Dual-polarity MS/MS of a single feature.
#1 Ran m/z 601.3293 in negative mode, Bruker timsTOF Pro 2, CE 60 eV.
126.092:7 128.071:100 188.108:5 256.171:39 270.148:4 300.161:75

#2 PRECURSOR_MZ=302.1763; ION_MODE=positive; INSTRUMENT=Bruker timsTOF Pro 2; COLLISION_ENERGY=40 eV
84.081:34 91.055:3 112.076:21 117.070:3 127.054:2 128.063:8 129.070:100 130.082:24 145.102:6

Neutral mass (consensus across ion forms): 301.1683 from 601.3293 as [2M-H]-, 301.1690 from 302.1763 as [M+H]+
{"formula": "C18H23NO3", "fragments": "from the [2M-H]- precursor, 300.161 C18H22NO3-, 256.171 C17H22NO-, 188.108 C12H14NO-, 128.071 C6H10NO2-, 126.092 C7H12NO-", "smiles": "CC1(C(=O)O)CCN(C(=O)CC2CCc3ccccc3C2)C1"}
